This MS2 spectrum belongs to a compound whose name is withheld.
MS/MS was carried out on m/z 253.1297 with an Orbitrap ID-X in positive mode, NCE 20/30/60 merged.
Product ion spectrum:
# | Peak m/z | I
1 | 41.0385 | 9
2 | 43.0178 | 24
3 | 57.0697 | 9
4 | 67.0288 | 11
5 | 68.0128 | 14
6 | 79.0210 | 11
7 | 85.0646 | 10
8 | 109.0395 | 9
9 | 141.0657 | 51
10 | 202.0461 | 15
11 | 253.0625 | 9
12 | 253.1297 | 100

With [M+H]+ as the ion type, we get M = 253.1297 - 1.0073 = 252.1224.
Within 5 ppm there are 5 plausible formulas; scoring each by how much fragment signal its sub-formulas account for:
C11H16N4O3 +0.7 ppm, 84%
C9H18F2N4S +1.6 ppm, 17%
C11H24O2S2 +2.6 ppm, 39%
C8H17FN4O4 -3.8 ppm, 32%
C6H17ClN8O +4.1 ppm, 32%
Fragment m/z 68.0128 (C3H2NO+) is derivable from C11H16N4O3 only; C11H24O2S2 lacks the atoms for it.
The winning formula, C11H16N4O3, shows a +0.7 ppm deviation and RDBE 6.
Annotated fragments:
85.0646 C5H9O+, loss of C6H8N4O2
68.0128 C3H2NO+, loss of C8H15N3O2
67.0288 C3H3N2+, loss of C8H14N2O3
57.0697 C4H9+, loss of C7H8N4O3; butyl cation
43.0178 C2H3O+, loss of C9H14N4O2
41.0385 C3H5+, loss of C8H12N4O3
Which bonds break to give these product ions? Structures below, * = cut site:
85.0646 *CC1(C)COC1
Confirmed: CC1(Cn2cc(C(=O)NC3COC3)nn2)COC1 (C11H16N4O3).
